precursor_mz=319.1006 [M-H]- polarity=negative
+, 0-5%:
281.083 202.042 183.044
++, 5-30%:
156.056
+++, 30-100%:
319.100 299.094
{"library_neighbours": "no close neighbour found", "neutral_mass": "320.1073", "formula": "C18H13FN4O", "groups": "amide; nitrile; benzene ring; pyrazole; aryl fluoride", "name": "3-cyano-N-[3-(2-fluorophenyl)-1H-pyrazol-4-yl]-2-methylbenzamide", "smiles": "c1ccc(C#N)c(C)c1C(=O)Nc1cn[nH]c1-c1ccccc1F", "instrument": "Bruker timsTOF Pro 2", "collision_energy": "20 eV", "ccs": "174.9"}
